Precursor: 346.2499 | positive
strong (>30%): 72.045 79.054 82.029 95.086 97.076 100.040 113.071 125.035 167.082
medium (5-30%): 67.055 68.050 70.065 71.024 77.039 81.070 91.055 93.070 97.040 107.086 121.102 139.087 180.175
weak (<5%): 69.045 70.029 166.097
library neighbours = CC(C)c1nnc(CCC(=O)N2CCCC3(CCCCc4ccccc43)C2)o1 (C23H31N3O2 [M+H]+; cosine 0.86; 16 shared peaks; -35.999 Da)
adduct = [M+H]+
neutral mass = 345.2416
candidate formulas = C17H32FN3O3 (-0.4 ppm), C13H31N9S (+0.9 ppm), C20H31N3O2 (+2.9 ppm); 14 CHNOPSFCl formulas within 10 ppm
formula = C20H31N3O2
smiles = CC(C)c1nnc(CCC(=O)N2CCCC2CC2CC3CCC2C3)o1
instrument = Bruker timsTOF Pro 2
collision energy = 60 eV
ccs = 194.7
